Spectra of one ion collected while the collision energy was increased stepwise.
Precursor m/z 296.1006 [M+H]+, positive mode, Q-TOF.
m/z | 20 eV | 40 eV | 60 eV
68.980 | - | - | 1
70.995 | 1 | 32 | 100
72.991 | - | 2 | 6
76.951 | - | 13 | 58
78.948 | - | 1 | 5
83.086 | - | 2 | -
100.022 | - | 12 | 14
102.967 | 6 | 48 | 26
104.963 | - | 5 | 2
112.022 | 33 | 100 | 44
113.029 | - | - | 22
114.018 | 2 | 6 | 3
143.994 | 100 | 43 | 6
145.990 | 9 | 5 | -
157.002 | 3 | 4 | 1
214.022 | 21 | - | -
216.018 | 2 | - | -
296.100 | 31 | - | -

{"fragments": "214.022 C6H8N5S2+, 143.994 C5H6NS2+, 113.029 C5H7NS+, 112.022 C5H6NS+, 100.022 C4H6NS+", "formula": "C12H17N5S2", "smiles": "Cc1nc(CSc2nnnn2C2CCCCC2)cs1"}
